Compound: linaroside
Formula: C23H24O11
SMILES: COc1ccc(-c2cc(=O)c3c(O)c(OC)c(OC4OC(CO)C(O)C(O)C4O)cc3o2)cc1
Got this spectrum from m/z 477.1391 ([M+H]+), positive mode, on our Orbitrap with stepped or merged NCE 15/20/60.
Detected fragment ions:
ProductMz intensity Annotation
168.005 2.6
186.016 2.4
300.063 79.2 C16H12O6+
315.086 100.0 C17H15O6+
477.139 4.8 C23H25O11+
